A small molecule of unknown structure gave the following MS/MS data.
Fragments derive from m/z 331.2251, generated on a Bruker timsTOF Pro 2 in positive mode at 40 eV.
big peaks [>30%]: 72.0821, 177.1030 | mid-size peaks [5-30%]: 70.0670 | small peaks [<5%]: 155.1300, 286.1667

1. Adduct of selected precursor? [M+H]+
2. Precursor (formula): C17H27N6O+
3. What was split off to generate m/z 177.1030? C7H14N4
4. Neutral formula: C17H26N6O
5. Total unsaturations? 8
6. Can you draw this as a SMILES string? CN(C)CCn1ccc(NC(=O)c2cc(C3CCCCC3)n[nH]2)n1
